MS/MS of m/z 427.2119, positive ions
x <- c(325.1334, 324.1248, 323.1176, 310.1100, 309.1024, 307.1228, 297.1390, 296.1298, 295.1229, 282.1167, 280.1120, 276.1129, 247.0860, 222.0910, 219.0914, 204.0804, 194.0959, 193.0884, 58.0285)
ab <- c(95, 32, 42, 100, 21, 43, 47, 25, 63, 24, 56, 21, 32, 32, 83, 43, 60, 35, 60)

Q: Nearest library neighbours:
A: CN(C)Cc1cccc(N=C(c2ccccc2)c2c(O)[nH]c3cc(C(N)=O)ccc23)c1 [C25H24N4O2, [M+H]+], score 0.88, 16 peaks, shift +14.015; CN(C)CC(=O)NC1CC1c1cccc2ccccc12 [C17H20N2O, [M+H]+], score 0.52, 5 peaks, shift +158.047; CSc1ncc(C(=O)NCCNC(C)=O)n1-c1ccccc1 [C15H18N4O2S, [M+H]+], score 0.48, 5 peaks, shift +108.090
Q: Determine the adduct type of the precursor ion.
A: [M+H]+
Q: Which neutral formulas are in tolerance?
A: C25H30O6 (+0.9 ppm), C26H26N4O2 (-2.2 ppm), C11H27F5N10S (-3.5 ppm), C10H29ClF2N10O4 (+3.8 ppm), C20H30F4O5 (+4.0 ppm); 62 CHNOPSFCl formulas within 5 ppm
Q: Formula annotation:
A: C26H26N4O2
Q: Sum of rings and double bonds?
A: 16
Q: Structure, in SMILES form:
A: CNC(=O)c1ccc2c(C(=Nc3cccc(CN(C)C)c3)c3ccccc3)c(O)[nH]c2c1
Q: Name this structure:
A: MEK inhibitor
Q: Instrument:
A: Orbitrap ID-X
Q: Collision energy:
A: NCE 60%
